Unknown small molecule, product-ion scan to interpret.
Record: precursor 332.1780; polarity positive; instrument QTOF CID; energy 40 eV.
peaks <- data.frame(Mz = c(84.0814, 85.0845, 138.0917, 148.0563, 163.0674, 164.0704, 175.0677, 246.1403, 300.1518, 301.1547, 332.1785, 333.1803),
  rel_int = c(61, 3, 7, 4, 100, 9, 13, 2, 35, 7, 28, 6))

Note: [M+H]+ assumed; M = 332.1780 - 1.0073 = 331.1707 Da.
Elemental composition C18H22FN3O2 (+3.4 ppm, RDBE 9), picked from 36 formulas within 10 ppm.
Given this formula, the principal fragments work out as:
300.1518 C17H19FN3O+, loss of methanol (CH4O)
175.0677 C10H8FN2+, loss of C8H15NO2
163.0674 C9H8FN2+, loss of C9H15NO2
148.0563 C9H7FN+, loss of C9H16N2O2
138.0917 C8H12NO+, loss of C10H11FN2O
84.0814 C5H10N+, loss of C13H13FN2O2; tetrahydropyridinium (piperidine type)
Structural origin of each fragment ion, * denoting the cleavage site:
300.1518 *CCC(=O)N1CCC(Nc2ccnc3c(F)cccc23)CC1
175.0677 *C(*)Nc1ccnc2c(F)cccc12
163.0674 *Nc1ccnc2c(F)cccc12
148.0563 *c1ccnc2c(F)cccc12
Name: 1-{4-[(8-fluoroquinolin-4-yl)amino]piperidin-1-yl}-3-methoxypropan-1-one; Formula: C18H22FN3O2; SMILES: N(c1ccnc2c(F)cccc12)C1CCN(C(=O)CCOC)CC1
